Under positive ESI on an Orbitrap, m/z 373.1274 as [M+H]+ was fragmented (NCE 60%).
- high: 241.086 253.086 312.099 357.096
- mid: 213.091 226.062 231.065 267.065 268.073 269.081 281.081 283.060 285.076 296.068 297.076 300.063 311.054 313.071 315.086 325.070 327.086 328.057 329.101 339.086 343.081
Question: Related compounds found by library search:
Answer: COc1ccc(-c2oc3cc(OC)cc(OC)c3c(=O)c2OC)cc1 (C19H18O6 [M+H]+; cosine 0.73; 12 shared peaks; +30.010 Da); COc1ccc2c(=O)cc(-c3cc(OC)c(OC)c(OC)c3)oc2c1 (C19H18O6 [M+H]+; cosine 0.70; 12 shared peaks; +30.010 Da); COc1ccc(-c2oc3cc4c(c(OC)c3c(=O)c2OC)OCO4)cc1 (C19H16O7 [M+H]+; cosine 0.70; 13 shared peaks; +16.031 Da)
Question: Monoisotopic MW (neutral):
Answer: 372.1209
Question: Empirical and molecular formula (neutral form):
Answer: C20H20O7
Question: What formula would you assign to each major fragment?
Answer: 357.096 C19H17O7+; 343.081 C18H15O7+; 339.086 C19H15O6+; 327.086 C18H15O6+; 315.086 C17H15O6+; 312.099 C18H16O5+; 297.076 C17H13O5+; 281.081 C17H13O4+
Question: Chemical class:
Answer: Phenylpropanoids and polyketides > Flavonoids
Question: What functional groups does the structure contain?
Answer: methoxy; benzene ring
Question: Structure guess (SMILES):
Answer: COc1cc(OC)c2c(=O)c(OC)c(-c3ccc(OC)c(OC)c3)oc2c1
Question: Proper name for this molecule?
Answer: Quercetin pentamethyl ether
Question: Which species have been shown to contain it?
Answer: Kaempferia parviflora, Melicope triphylla, Melicope subunifoliolata
